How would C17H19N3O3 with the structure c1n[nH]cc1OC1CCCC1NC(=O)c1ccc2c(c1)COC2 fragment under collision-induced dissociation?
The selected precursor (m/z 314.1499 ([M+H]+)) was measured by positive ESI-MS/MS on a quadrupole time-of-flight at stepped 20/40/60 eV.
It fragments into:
tall, > 30 %: 91.055; 119.050; 147.044
medium, 5–30 %: 230.118; 314.150
short, ≤ 5 %: 164.071
